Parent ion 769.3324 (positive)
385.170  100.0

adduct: [2M+H]+
formula: C20H24N4O2S
instrument: Bruker timsTOF Pro 2
collision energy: 20 eV
ccs: 286.3
